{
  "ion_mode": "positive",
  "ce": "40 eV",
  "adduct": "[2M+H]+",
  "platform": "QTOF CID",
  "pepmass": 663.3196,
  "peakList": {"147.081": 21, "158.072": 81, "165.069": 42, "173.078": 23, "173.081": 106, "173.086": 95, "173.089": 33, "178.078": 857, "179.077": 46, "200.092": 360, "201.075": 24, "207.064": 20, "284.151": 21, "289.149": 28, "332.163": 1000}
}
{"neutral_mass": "331.1557", "formula": "C15H18FN7O", "fragments": "332.163 C15H19FN7O+; 173.081 C9H9N4+", "smiles": "Cc1nnnn1-c1cc(NCc2noc(C(C)(C)C)n2)ccc1F"}
